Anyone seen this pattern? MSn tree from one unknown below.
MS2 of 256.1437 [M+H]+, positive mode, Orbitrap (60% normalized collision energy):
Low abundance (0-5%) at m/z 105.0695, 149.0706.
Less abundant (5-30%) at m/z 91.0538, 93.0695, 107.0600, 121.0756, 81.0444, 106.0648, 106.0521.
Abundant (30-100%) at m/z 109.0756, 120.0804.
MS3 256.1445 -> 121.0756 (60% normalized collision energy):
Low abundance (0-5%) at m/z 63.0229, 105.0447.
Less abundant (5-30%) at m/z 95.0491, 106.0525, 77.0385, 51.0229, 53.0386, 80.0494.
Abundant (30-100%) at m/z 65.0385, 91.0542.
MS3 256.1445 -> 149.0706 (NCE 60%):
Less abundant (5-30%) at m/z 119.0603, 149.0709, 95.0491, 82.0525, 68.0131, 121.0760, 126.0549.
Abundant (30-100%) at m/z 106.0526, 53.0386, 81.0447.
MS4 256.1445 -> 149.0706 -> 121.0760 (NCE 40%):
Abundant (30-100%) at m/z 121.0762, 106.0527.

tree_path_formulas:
C15H18N3O+ -(C8H9NO)-> C7H9N2+
C15H18N3O+ -(C7H9N)-> C8H9N2O+ -(CO)-> C7H9N2+
Formula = C15H17N3O
Smiles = O=C(Cn1ccnc1C1CC1)Nc1ccccc1C
